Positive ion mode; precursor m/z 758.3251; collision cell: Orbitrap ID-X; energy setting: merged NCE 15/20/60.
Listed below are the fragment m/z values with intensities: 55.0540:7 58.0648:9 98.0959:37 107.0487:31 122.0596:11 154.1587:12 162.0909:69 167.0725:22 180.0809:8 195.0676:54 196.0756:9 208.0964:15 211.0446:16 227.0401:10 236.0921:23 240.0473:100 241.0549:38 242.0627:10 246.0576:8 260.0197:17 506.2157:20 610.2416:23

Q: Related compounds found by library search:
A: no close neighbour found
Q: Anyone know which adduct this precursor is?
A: [M+NH4]+
Q: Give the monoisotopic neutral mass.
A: 740.2914
Q: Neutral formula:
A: C37H48N4O8S2
Q: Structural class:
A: Organic acids and derivatives > Carboxylic acids and derivatives > Amino acids, peptides, and analogues
Q: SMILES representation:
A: CCC(NC(=O)C(NC(=O)COc1cc2c(cc1SC)N(c1ccccc1)CC(CCCC)(CCCC)NS2(=O)=O)c1ccc(O)cc1)C(=O)O
Q: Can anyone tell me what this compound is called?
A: Odevixibat
